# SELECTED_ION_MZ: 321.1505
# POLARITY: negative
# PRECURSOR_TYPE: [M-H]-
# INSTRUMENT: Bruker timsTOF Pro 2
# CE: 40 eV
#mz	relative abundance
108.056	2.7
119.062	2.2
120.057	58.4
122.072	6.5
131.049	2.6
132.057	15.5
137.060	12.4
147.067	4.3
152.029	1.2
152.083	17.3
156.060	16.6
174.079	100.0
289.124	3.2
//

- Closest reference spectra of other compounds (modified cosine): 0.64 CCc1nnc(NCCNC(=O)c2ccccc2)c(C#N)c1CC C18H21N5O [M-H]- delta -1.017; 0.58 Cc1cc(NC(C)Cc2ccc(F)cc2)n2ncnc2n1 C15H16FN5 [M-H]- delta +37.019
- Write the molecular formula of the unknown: C14H22N6OS
- Exercise: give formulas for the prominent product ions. 156.060 C6H10N3S-; 152.083 C7H10N3O-; 120.057 C6H6N3-
- Identify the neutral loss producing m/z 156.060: C8H11N3O
- Moieties: methoxy; pyrrolidine
- What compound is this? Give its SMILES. COC1CC(c2nc(C)n[nH]2)N(c2nc(C(C)(C)C)ns2)C1
